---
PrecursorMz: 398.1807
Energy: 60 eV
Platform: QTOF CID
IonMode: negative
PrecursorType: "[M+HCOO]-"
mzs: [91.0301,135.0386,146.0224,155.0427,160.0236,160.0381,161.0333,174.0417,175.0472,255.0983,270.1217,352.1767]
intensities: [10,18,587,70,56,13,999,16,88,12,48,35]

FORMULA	C17H22F3N5
FRAGMENTS	352.1767 C17H21F3N5-; 270.1217 C13H15F3N3-; 175.0472 C7H6F3N2-; 161.0333 C6H4F3N2-; 155.0427 C7H5F2N2-; 146.0224 C6H3F3N-
SMILES	CN1CCCC(CNc2ccnc(C(F)(F)F)c2)C1c1ccnn1C
NAME	N-{[(2R,3S)-1-methyl-2-(1-methyl-1H-pyrazol-5-yl)piperidin-3-yl]methyl}-2-(trifluoromethyl)pyridin-4-amine
